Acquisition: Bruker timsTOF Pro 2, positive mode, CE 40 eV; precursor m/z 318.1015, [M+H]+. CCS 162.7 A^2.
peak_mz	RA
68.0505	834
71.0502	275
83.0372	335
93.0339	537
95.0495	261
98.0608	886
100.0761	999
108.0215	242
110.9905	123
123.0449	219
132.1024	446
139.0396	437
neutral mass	317.0933
precursor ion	C13H20NO6S+
formula	C13H19NO6S
rdbe	5
smiles	COc1cccc(O)c1S(=O)(=O)N1CC(OC)C(OC)C1
